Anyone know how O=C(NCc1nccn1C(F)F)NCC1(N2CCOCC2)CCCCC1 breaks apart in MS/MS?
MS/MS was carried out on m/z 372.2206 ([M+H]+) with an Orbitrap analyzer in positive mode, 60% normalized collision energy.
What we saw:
m/z: 81.044 int: 48 assignment: C4H5N2+; m/z: 88.075 int: 168 assignment: C4H10NO+; m/z: 95.085 int: 78 assignment: C7H11+; m/z: 119.041 int: 36 assignment: C4H5F2N2+; m/z: 131.041 int: 999 assignment: C5H5F2N2+; m/z: 148.068 int: 105 assignment: C5H8F2N3+; m/z: 174.047 int: 46 assignment: C6H6F2N3O+
